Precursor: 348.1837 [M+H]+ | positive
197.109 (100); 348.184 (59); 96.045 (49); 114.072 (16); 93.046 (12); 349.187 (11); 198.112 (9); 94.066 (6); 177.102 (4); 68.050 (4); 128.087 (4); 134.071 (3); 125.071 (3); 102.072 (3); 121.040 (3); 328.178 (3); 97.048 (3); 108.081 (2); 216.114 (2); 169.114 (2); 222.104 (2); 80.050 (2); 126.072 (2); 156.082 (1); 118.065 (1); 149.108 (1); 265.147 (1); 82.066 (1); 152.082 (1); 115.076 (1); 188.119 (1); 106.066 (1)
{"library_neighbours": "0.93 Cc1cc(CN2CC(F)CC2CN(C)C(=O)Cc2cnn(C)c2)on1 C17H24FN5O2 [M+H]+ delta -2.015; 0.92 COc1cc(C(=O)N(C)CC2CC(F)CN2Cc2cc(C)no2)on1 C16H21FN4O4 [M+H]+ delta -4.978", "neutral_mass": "347.1758", "candidate_formulas": "C17H22FN5O2 (+1.9 ppm), C15H27FN3O3P (-2.8 ppm), C12H23ClFN9 (+4.4 ppm), C17H31ClNO2P (-4.8 ppm), C17H27F2NO2S (+9.7 ppm); 40 CHNOPSFCl formulas within 10 ppm", "formula": "C17H22FN5O2", "fragments": "197.109 C10H14FN2O+, 177.102 C10H13N2O+, 114.072 C6H9FN+, 96.045 C5H6NO+, 94.066 C6H8N+", "smiles": "Cc1cnc(C(=O)N(C)CC2CC(F)CN2Cc2cc(C)no2)cn1", "instrument": "Bruker timsTOF Pro 2", "collision_energy": "20/40/60 eV combined", "ccs": "179.6"}
